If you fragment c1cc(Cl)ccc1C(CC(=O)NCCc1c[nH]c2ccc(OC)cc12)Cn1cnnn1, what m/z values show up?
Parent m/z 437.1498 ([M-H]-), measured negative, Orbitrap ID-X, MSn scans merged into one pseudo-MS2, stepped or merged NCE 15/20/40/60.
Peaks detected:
        mass    abundance        label
     41.9981           10         CNO-
     69.0199          100
    130.0862            3
    144.0446           10
    145.0525            3
    157.0525            3
    367.1203           15
